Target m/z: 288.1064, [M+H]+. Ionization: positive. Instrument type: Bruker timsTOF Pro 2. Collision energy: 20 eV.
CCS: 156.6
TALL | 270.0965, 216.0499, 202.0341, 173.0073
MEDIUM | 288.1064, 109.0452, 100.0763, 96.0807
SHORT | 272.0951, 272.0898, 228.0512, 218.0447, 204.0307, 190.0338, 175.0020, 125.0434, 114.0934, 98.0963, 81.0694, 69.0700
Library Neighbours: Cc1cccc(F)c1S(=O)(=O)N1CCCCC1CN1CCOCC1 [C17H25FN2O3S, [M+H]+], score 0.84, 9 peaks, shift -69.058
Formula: C13H18FNO3S
Fragments: 270.0965 C13H17FNO2S+; 216.0499 C9H11FNO2S+; 202.0341 C8H9FNO2S+; 173.0073 C7H6FO2S+; 109.0452 C7H6F+; 100.0763 C5H10NO+; 98.0963 C6H12N+; 96.0807 C6H10N+
Neutral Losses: H2O (water) to 270.0965
Smiles: Cc1cc(F)ccc1S(=O)(=O)N1CCC(O)CC1C
